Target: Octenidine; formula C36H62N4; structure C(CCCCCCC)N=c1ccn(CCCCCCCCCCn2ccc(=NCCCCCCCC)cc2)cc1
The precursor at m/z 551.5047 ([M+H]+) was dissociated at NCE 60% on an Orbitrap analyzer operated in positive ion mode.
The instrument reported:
+++ above 30% of base peak	207.1857 / 233.2011 / 345.3261
++ 5-30%	95.0603 / 107.0603 / 108.0681 / 121.0759 / 247.2166 / 261.2322 / 275.2480 / 289.2640 / 303.2797
